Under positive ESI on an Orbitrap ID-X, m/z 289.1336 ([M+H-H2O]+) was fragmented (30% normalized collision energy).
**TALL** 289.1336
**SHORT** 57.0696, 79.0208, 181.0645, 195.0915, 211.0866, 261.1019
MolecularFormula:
C19H18N2O2
Which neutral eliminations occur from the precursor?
C2H4 (ethylene) to 261.1019
Annotated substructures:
ketone; aniline nitrogen; benzene ring
SMILES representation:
Nc1ccccc1NC1=C2C(=O)c3ccccc3OC2CCC1
